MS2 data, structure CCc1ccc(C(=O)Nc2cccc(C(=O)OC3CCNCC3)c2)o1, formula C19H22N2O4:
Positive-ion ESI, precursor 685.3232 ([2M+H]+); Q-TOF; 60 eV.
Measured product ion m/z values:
strong (>30%): 84.0809
medium (5-30%): 260.0919 242.0821
